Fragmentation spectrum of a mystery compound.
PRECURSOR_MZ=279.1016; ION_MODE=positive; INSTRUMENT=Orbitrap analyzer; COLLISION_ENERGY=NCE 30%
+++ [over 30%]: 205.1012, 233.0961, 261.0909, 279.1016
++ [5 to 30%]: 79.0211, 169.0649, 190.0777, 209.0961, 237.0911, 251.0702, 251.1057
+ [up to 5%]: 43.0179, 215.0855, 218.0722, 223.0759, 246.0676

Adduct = [M+H]+
Formula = C18H14O3
Class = Diterpenoids
Groups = ketone, benzene ring
Smiles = C1(=O)C(=O)c2c(ccc3c(C)cccc23)C2=C1C(C)CO2
Name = Dihydrotanshinone I
Main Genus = Salvia
